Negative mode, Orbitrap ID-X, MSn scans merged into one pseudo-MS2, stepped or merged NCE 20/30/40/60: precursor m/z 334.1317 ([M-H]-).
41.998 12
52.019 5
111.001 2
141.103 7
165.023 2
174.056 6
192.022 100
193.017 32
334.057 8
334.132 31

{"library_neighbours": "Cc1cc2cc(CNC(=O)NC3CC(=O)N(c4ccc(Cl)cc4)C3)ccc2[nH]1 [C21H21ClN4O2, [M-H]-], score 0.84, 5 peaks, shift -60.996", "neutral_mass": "335.1401", "formula": "C17H22ClN3O2", "fragments": "193.017 C9H6ClN2O-; 192.022 C10H7ClNO-; 141.103 C7H13N2O-; 52.019 C3H2N-; 41.998 CNO-", "smiles": "CC1CCCN(C(=O)NC2CC(=O)N(c3ccc(Cl)cc3)C2)C1"}
